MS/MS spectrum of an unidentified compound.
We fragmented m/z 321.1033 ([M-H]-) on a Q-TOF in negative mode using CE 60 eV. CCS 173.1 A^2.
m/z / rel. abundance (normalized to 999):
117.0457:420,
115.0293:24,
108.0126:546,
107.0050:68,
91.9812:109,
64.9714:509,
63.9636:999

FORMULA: C14H18N4O3S
SMILES: CCNS(=O)(=O)C1CCN(C(=O)c2cnn3ccccc23)C1
